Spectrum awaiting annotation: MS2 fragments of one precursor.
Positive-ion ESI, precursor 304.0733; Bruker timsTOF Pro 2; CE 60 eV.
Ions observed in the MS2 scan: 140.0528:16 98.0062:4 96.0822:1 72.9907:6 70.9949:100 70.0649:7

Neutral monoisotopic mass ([M+H]+): 304.0733 - 1.0073 = 303.0660 Da
Got 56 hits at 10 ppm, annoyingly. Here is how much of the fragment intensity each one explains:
C11H11F2N3O5 -2.2 ppm, 100%
C12H12F3N3OS +2.3 ppm, 100%
C12H15F2N3S2 -5.0 ppm, 100%
C14H13N3O3S -5.7 ppm, 100%
C9H10F5N3O3 +5.9 ppm, 100%
C12H12F3N3OS and C11H11F2N3O5 explain the fragments about equally well. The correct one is C12H12F3N3OS (+2.3 ppm, RDBE 7).
The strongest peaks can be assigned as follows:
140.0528 C7H10NS+, loss of C5H3F3N2O
98.0062 C4H4NS+, loss of C8H9F3N2O
With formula C12H12F3N3OS, the structure that explains the spectrum is n1c(Cn2nc(C(F)(F)F)ccc2=O)csc1C(C)C.
